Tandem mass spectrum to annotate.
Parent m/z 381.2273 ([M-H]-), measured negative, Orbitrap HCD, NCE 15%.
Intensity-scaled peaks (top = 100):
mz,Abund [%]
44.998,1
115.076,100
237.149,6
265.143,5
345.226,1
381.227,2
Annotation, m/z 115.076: C6H11O2-. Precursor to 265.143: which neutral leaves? C6H12O2. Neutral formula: C21H34O6. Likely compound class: Organoheterocyclic compounds / Naphthofurans. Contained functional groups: ester, alcohol. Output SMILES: CCCCCC(=O)OC1C=C2COC(O)C2(O)C2(C)C(O)CCC(C)(C)C12.
